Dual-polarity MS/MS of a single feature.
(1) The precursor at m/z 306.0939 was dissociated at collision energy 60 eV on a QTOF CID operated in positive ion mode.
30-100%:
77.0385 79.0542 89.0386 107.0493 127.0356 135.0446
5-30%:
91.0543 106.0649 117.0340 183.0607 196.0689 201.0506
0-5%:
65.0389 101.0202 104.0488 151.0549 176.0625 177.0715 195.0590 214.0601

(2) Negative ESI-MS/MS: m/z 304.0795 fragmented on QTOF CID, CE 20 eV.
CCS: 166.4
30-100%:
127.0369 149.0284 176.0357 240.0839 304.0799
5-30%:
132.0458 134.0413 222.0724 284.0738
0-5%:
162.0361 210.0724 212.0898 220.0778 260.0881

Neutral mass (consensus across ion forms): 305.0866 from 306.0939 as [M+H]+, 305.0868 from 304.0795 as [M-H]-
1. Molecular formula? C16H13F2NO3
2. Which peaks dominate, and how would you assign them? from the [M+H]+ precursor, 135.0446 C8H7O2+; 127.0356 C7H5F2+; 107.0493 C7H7O+; 79.0542 C6H7+; 77.0385 C6H5+
3. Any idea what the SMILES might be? c1(CC(=O)NCc2cccc(C(=O)O)c2)cc(F)ccc1F
